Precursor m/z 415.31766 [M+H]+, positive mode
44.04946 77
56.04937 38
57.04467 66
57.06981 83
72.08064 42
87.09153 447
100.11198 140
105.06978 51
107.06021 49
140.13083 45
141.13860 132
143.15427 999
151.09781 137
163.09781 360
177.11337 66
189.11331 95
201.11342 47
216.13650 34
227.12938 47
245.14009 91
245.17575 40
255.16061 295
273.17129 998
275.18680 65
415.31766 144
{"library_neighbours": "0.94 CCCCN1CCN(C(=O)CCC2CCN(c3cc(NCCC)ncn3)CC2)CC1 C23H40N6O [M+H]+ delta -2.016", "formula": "C23H38N6O", "fragments": "273.17129 C15H21N4O+, 255.16061 C15H19N4+, 163.09781 C8H11N4+, 143.15427 C8H19N2+, 87.09153 C4H11N2+", "rdbe": "8", "smiles": "CC(C)CN1CCN(C(=O)CCC2CCN(c3cc(NC4CC4)ncn3)CC2)CC1", "instrument": "Orbitrap ID-X", "collision_energy": "60% (normalized)"}
